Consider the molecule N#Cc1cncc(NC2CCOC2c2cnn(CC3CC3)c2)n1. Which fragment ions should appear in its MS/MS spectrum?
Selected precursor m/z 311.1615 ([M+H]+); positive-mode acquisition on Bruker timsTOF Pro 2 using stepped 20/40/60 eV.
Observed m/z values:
119.061  68; 133.051  53; 137.071  57; 149.071  42; 171.067  43;
189.078  174; 191.118  41; 239.105  76; 257.116  213; 281.151  62;
293.151  86; 311.162  999
CCS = 171.8
